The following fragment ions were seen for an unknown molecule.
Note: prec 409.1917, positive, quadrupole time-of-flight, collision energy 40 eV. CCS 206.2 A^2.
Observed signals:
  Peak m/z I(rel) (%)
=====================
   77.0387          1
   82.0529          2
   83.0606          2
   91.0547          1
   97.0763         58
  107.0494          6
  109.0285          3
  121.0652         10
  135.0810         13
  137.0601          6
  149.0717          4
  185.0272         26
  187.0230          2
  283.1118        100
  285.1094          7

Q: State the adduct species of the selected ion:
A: [M+H]+
Q: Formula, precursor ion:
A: C19H29N4O4S+
Q: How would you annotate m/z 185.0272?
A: C8H9O3S+
Q: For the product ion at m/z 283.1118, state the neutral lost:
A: C6H10N2O
Q: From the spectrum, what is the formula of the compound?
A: C19H28N4O4S
Q: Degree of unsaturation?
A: 8
Q: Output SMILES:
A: CCOc1ccc(S(=O)(=O)N2CCN(Cc3noc(C(C)(C)C)n3)CC2)cc1
